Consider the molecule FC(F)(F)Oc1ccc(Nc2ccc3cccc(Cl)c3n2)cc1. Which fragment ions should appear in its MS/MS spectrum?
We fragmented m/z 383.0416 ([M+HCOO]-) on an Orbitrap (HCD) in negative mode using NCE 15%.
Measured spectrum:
234.0581 5
337.0344 100
